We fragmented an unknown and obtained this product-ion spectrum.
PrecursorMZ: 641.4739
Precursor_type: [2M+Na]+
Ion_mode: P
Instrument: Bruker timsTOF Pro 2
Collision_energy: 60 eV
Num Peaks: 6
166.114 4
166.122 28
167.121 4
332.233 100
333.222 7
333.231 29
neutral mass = 309.2416
precursor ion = C34H62N6NaO4+
fragments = 166.122 C10H16NO+
formula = C17H31N3O2
rdbe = 4
groups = alcohol, tertiary amine, urea, piperidine
smiles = C1CCC(O)C(CN(C)C(=O)NC2CCN(CC=C)CC2)C1
